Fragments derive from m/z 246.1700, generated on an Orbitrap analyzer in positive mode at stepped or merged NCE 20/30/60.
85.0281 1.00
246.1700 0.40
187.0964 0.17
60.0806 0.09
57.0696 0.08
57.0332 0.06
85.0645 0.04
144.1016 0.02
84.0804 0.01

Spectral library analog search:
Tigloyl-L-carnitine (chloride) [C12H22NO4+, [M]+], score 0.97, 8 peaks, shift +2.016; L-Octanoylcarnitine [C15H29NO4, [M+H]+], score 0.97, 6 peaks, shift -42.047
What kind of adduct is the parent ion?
[M]+
Empirical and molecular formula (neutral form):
C12H24NO4+
Biosynthetic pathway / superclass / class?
Fatty acids > Fatty esters > Fatty acyl carnitines
Predicted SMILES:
O=C(CC(C)C)OC(CC(=O)O)C[N+](C)(C)C
Which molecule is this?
isovaleryl-l-carnitine
Where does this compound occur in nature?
Panax ginseng
